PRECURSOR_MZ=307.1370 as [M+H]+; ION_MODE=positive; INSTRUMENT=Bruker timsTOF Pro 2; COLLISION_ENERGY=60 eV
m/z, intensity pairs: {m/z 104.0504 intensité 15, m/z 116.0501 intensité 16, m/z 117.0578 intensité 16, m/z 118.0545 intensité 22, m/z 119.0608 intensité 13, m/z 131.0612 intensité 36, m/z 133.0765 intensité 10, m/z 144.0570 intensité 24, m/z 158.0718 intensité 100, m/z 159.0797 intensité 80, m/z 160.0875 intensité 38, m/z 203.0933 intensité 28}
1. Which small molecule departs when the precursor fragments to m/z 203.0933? C5H6F2
2. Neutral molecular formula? C15H16F2N4O
3. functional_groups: amide; pyridine; pyrazole
4. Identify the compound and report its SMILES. Cn1cc(-c2cncc(C(=O)NC3CCCC3(F)F)c2)cn1
